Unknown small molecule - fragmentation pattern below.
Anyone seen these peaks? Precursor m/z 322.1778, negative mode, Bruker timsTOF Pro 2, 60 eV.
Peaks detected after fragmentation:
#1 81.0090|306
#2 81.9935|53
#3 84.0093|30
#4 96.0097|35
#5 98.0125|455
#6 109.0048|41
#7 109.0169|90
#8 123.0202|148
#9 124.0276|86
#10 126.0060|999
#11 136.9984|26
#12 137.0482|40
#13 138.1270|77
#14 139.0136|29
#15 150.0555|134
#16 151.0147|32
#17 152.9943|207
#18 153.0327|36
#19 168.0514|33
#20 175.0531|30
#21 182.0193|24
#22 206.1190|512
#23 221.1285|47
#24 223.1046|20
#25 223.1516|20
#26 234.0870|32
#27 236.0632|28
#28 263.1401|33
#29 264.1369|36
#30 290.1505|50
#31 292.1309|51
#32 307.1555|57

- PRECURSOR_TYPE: [M-H]-
- State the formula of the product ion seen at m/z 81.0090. C3HN2O-
- From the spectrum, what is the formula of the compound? C16H25N3O4
- From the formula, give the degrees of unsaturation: 6
- Notes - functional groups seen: amide; methoxy; pyrimidine
- Identity: 5-methoxy-6-(3,3,5,5-tetramethylazepane-1-carbonyl)-1,2,3,4-tetrahydropyrimidine-2,4-dione
- Proposed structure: COc1c(C(=O)N2CCC(C)(C)CC(C)(C)C2)[nH]c(=O)[nH]c1=O
